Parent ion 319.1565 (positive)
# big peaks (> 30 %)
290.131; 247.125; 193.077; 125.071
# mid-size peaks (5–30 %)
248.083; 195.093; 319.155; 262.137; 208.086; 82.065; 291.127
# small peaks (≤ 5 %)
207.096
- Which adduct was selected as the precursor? [M+H]+
- Which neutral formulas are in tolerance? C16H19FN4O2 (+0.1 ppm), C17H23N2O2P (-1.5 ppm), C15H24ClFN2O2 (-5.7 ppm), C9H24FN4O5P (+7.5 ppm), C12H25ClF2N2O3 (-9.3 ppm); 38 CHNOPSFCl formulas within 10 ppm
- So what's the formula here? C16H19FN4O2
- Report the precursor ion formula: C16H20FN4O2+
- Functional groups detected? lactam; secondary amine; urea; benzene ring; piperidine; piperazine; pyrrolidine
- Canonical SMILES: C1(NC(=O)N2CCN(c3cccc(F)c3)C(=O)C2)C2CNCC21
- What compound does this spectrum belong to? N-[(1R,5S,6R)-3-azabicyclo[3.1.0]hexan-6-yl]-4-(3-fluorophenyl)-3-oxopiperazine-1-carboxamide
- Instrument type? Bruker timsTOF Pro 2
- Collision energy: 20 eV
- Collision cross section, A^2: 174.6
